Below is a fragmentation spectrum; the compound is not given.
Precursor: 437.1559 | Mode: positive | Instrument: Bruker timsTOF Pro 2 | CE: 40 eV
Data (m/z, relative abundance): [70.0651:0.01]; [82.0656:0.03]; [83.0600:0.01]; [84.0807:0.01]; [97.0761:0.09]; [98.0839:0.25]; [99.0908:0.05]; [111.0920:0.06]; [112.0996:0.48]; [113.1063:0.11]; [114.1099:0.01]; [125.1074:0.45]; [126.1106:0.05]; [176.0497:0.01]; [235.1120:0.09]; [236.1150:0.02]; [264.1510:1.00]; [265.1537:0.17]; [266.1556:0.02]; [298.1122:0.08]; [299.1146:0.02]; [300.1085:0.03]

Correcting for [M+H]+, the parent compound comes out at 437.1559 - 1.0073 = 436.1486 Da.
formula_candidates=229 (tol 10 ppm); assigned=C21H23ClF2N4O2; error=+2.0 ppm; rdbe=11
How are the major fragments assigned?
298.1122 C14H18ClFN3O+, loss of C7H6FNO
264.1510 C14H19FN3O+, loss of C7H5ClFNO
125.1074 C7H13N2+, loss of C14H11ClF2N2O2
112.0996 C6H12N2+, loss of C15H12ClF2N2O2
111.0920 C6H11N2+, loss of C15H13ClF2N2O2
98.0839 C5H10N2+, loss of C16H14ClF2N2O2
97.0761 C5H9N2+, loss of C16H15ClF2N2O2
Which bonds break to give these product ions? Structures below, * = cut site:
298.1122 *CN1CCN(C(C)C(=O)Nc2ccc(F)cc2Cl)CC1
264.1510 *C(C)N1CCN(CC(=O)Nc2cccc(F)c2)CC1
125.1074 *CN1CCN(C(*)C)CC1
112.0996 *C(C)N1CCN(*)CC1
ID: CC(C(=O)Nc1ccc(F)cc1Cl)N1CCN(CC(=O)Nc2cccc(F)c2)CC1  FORMULA: C21H23ClF2N4O2
